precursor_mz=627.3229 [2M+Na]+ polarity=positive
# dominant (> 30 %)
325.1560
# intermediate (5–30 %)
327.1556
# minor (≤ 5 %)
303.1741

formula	C14H26N2O3S
instrument	Bruker timsTOF Pro 2
collision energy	40 eV
ccs	253.6
